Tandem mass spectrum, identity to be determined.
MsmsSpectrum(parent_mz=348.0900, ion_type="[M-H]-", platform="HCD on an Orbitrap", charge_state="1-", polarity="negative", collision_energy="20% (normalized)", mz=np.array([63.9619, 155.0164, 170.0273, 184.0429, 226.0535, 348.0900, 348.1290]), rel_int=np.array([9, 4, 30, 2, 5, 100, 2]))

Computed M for [M-H]-: 348.0900 + 1.0073 = 349.0973
Tolerance 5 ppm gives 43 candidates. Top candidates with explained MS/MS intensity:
C11H20N5O4PS -0.2 ppm, 100%
C12H20ClN5O3S -0.7 ppm, 100%
C17H19NO5S -3.2 ppm, 100%
Rather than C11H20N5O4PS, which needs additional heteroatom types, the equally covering C17H19NO5S is selected (-3.2 ppm, RDBE 9).
Fragment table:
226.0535 C10H12NO3S-, loss of C7H6O2
170.0273 C7H8NO2S-, loss of C10H10O3
155.0164 C7H7O2S-, loss of C10H11NO3
63.9619 O2S-, loss of C17H18NO3
Bond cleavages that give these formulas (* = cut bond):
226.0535 *C(C)(O)CNS(=O)(=O)Cc1ccccc1
170.0273 *NS(=O)(=O)Cc1ccccc1
155.0164 *S(=O)(=O)Cc1ccccc1
Correct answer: CC(O)(CNS(=O)(=O)Cc1ccccc1)c1ccc2c(c1)OCO2 with formula C17H19NO5S
